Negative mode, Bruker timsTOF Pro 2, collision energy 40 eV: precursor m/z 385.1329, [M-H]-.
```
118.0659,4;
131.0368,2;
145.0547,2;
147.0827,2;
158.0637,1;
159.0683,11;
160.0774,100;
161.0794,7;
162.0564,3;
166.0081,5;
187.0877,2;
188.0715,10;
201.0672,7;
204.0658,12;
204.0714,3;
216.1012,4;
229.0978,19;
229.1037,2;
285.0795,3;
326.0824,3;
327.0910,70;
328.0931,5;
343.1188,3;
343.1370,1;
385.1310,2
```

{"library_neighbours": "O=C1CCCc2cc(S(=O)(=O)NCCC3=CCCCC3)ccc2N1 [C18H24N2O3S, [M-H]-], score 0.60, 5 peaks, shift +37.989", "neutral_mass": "386.1397", "candidate_formulas": "C14H29Cl2N4O2P (-0.9 ppm), C21H23ClN2O3 (+1.2 ppm), C17H27ClF3O2P (+3.2 ppm); 125 CHNOPSFCl formulas within 10 ppm", "formula": "C21H23ClN2O3", "smiles": "O=C1CCCc2cc(C(=O)N(CCCO)Cc3cccc(Cl)c3)ccc2N1"}
